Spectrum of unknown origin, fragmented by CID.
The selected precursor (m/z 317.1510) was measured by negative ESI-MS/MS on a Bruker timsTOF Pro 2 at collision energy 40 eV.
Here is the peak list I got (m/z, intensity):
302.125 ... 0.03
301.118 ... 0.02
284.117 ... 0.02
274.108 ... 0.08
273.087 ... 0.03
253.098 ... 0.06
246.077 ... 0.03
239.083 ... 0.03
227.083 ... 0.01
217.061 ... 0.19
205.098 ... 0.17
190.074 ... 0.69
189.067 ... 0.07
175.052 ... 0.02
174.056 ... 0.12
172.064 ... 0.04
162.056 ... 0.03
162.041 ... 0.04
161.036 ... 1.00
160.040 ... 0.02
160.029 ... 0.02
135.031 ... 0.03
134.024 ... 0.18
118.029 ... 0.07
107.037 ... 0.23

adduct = [M-H]-
neutral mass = 318.1580
formula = C17H22N2O4
rdbe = 8
smiles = COc1ccc(NC(=O)CC2CCCO2)c(C(=O)NC2CC2)c1
